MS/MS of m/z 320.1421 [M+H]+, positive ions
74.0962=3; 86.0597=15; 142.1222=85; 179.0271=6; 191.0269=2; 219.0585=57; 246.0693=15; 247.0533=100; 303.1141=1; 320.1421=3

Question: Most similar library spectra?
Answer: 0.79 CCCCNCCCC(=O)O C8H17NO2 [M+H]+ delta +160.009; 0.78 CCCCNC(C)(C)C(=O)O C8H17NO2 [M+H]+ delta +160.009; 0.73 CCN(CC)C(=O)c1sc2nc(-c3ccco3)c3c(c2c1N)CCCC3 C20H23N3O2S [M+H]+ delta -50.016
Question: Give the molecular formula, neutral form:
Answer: C16H21N3O2S
Question: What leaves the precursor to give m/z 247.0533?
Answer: C4H11N
Question: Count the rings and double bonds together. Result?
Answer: 8
Question: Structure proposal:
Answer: CCC(C)NC(=O)CCCn1nc(-c2cccs2)ccc1=O
Question: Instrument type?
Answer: Orbitrap ID-X
Question: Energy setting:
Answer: NCE 30%
